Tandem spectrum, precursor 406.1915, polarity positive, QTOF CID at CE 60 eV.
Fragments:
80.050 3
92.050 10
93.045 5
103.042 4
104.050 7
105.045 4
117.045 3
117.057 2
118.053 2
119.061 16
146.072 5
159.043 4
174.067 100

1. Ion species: [M+H]+
2. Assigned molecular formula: C19H27N5O3S
3. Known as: N-cyclopentyl-1-[1-methyl-5-(1H-pyrrol-1-yl)-1H-pyrazole-4-carbonyl]piperidine-3-sulfonamide
4. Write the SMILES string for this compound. Cn1ncc(C(=O)N2CCCC(S(=O)(=O)NC3CCCC3)C2)c1-n1cccc1
